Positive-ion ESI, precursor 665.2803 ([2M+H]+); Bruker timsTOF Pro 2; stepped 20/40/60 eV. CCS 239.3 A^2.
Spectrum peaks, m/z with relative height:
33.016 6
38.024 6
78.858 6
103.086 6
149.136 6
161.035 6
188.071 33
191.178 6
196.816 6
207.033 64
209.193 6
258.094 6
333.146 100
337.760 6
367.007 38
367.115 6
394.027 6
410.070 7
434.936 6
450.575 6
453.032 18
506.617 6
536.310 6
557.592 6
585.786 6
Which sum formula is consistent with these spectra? C17H20N2O5. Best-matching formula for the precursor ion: C34H41N4O10+. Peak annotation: 333.146 C17H21N2O5+, 188.071 C11H10NO2+, 161.035 C8H5N2O2+. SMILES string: O=C(O)CC1CN(C(=O)c2cccc(N3CCCC3=O)c2)CCO1. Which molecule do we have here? 2-{4-[3-(2-oxopyrrolidin-1-yl)benzoyl]morpholin-2-yl}acetic acid.
